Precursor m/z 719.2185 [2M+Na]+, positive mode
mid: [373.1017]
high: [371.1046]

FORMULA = C17H20N2O4S
RDBE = 9
INSTRUMENT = Bruker timsTOF Pro 2
COLLISION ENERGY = 20 eV
CCS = 259.9
